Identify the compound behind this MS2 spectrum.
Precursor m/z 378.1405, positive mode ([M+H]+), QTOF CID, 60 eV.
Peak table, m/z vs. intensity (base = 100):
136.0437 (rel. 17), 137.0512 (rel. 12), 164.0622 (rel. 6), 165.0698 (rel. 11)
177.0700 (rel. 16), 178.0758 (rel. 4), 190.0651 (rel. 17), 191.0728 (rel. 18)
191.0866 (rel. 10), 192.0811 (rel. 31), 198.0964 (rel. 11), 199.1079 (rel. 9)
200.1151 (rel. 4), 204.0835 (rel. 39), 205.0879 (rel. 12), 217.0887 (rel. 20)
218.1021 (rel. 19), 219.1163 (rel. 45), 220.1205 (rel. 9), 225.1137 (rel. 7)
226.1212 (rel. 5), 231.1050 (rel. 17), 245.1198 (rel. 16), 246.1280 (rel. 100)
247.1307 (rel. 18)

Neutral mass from [M+H]+: 378.1405 - 1.0073 = 377.1332 Da.
Mass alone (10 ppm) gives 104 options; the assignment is C17H20FN5O2S, error +2.8 ppm, RDBE 10.
Which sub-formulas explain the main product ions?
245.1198 C13H14FN4+, loss of C4H7NO2S
231.1050 C12H12FN4+, loss of C5H9NO2S
225.1137 C13H13N4+, loss of C4H8FNO2S
217.0887 C11H10FN4+, loss of C6H11NO2S
191.0728 C9H8FN4+, loss of C8H13NO2S
The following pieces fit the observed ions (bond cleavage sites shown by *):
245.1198 *Nc1ccc(F)c(-c2nnc3n2CCCCC3)c1
225.1137 *Nc1ccc(*)c(-c2nnc3n2CCCCC3)c1
Final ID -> N#CCCCS(=O)(=O)Nc1ccc(F)c(-c2nnc3n2CCCCC3)c1 | C17H20FN5O2S
